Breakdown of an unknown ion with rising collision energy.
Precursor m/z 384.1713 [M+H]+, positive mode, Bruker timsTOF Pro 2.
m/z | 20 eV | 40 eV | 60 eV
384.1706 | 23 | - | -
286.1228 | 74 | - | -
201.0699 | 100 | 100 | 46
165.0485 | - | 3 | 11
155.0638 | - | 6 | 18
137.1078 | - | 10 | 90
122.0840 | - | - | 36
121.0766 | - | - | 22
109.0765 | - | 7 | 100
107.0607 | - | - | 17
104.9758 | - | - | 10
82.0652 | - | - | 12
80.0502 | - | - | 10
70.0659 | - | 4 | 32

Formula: C16H25N5O4S
Smiles: CCc1noc(C2CC(O)CN2S(=O)(=O)c2c(CC)nn(C)c2CC)n1
Name: (3S,5R)-1-[(3,5-diethyl-1-methyl-1H-pyrazol-4-yl)sulfonyl]-5-(3-ethyl-1,2,4-oxadiazol-5-yl)pyrrolidin-3-ol
